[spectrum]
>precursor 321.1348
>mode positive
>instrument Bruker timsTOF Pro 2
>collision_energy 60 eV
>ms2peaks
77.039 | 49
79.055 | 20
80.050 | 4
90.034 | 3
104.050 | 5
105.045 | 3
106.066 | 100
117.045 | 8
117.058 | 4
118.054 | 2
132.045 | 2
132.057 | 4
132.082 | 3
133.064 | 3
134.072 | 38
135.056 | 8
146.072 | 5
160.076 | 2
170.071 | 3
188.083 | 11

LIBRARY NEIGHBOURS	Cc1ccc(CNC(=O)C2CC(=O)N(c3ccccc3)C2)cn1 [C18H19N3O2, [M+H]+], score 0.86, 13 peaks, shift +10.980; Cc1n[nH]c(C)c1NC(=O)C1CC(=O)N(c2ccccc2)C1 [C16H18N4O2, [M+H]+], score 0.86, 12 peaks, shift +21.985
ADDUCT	[M+H]+
FORMULA	C18H16N4O2
SMILES	O=C(Nc1ccc2c[nH]nc2c1)C1CC(=O)N(c2ccccc2)C1
NAME	N-(2H-indazol-6-yl)-5-oxo-1-phenylpyrrolidine-3-carboxamide
